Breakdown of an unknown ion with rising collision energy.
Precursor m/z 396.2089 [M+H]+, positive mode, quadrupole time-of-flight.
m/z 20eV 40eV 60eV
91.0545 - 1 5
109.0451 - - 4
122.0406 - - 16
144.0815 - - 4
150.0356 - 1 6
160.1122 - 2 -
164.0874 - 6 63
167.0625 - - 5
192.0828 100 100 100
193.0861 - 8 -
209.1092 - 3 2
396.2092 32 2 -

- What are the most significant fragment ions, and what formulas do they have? 192.0828 C11H11FNO+; 164.0874 C10H11FN+; 122.0406 C7H5FN+
- Empirical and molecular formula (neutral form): C23H26FN3O2
- SMILES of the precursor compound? O=C(NC1CCCN(Cc2ccccc2)C1=O)c1ccc(N2CCCC2)c(F)c1
